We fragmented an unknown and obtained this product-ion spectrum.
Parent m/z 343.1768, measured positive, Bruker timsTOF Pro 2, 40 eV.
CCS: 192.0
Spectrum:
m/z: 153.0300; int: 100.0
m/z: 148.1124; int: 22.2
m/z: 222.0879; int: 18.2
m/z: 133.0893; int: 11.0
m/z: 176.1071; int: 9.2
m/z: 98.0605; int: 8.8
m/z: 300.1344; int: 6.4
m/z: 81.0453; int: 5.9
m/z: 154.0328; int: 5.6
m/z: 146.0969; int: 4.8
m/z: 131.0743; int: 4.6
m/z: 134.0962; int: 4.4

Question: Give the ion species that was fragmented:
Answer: [M+H]+
Question: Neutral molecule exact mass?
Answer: 342.1692
Question: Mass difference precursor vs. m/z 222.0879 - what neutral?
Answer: C8H11N
Question: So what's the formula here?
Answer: C18H22N4O3
Question: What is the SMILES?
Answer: Cc1ccc(N2CCN(C(=O)c3cc(C(=O)O)nn3C)CC2)c(C)c1
